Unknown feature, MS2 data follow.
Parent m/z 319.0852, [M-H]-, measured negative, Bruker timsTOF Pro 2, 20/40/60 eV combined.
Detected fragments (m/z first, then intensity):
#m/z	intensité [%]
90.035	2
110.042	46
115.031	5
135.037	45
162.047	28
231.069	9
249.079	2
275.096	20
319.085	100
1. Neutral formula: C14H13FN4O4
2. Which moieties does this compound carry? carboxylic acid, amide, benzene ring, morpholine, aryl fluoride
3. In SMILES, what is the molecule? O=C(O)C1CN(C(=O)c2cnn(-c3ccc(F)cc3)n2)CCO1
